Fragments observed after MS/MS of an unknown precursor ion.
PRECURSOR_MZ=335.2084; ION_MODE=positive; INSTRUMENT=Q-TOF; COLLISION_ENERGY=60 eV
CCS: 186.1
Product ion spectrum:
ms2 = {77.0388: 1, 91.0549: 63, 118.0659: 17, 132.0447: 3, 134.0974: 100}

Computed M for [M+H]+: 335.2084 - 1.0073 = 334.2011
Mass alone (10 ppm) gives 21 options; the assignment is C17H26N4O3, error +1.9 ppm, RDBE 7.
So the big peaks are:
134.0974 C9H12N+, loss of C8H15N3O3
118.0659 C8H8N+, loss of C9H19N3O3
91.0549 C7H7+, loss of C10H20N4O3; benzyl/tropylium
Assign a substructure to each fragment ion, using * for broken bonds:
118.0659 *CNC(*)c1ccccc1
91.0549 *C(*)c1ccccc1
Note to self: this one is CC(C)CNC(=O)NC(=O)CNC(C(=O)N(C)C)c1ccccc1, C17H26N4O3.
